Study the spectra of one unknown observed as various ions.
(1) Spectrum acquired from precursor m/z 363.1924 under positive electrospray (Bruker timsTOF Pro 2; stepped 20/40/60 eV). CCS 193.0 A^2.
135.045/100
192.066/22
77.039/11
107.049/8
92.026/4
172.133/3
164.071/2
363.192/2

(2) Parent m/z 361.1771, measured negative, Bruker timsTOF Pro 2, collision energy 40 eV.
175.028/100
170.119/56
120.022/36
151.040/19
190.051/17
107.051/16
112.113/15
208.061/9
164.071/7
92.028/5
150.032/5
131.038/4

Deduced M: 362.1851 from 363.1924 as [M+H]+; 362.1844 from 361.1771 as [M-H]-.
FORMULA: C19H26N2O5
FRAGMENTS: from the [M+H]+ precursor, 192.066 C10H10NO3+; 135.045 C8H7O2+; 107.049 C7H7O+; 92.026 C6H4O+; 77.039 C6H5+
SMILES: COc1ccc(C(=O)NCC(=O)OCC(=O)NC2CCCCC2C)cc1
